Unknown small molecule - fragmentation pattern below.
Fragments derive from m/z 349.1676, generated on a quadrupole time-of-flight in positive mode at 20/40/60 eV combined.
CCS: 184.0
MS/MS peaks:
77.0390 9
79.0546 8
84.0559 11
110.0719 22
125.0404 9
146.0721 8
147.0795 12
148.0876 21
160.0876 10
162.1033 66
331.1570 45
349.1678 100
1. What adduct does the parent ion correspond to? [M+H]+
2. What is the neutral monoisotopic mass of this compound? 348.1598
3. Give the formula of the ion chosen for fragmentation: C17H22FN4O3+
4. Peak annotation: 331.1570 C17H20FN4O2+; 125.0404 C7H6FO+; 84.0559 C3H6N3+; 79.0546 C6H7+; 77.0390 C6H5+
5. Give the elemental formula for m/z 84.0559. C3H6N3+
6. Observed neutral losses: H2O (water) to 331.1570
7. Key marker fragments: 77.0390 = phenyl
8. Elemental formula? C17H21FN4O3
9. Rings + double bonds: 9
10. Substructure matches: amide; alcohol; benzene ring; aryl fluoride
11. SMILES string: Cn1cnnc1C1CC(O)C(CNC(=O)COc2ccccc2F)C1
